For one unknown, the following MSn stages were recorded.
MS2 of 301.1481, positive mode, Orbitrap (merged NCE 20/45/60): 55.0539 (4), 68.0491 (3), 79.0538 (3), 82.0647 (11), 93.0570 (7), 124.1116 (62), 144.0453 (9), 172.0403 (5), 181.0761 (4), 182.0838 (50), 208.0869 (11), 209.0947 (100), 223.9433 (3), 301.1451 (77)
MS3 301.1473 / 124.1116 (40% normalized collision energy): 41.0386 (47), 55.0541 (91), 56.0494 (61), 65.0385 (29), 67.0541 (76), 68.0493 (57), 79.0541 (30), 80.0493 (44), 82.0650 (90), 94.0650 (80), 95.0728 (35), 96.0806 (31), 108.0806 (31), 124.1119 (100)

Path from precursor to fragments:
C16H21N4S+, minus C8H7N3S gives C8H14N+
- which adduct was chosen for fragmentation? [M+H]+
- Suggest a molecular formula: C16H20N4S
- Identify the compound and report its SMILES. CC1CC(Nc2nc(-c3ccccc3)ns2)CN1C1CC1
- Common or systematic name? N-(1-cyclopropyl-5-methylpyrrolidin-3-yl)-3-phenyl-1,2,4-thiadiazol-5-amine
